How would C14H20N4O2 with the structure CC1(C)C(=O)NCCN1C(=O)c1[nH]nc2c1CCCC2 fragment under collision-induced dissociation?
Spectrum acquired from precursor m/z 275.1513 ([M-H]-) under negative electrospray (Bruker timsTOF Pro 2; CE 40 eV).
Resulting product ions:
High, >30% at m/z 121.077 146.072.
Mid, 5-30% at m/z 118.042 190.100 231.125 242.117 257.140.
Low, <5% at m/z 91.029 119.061 153.066 164.083 204.113 214.135.
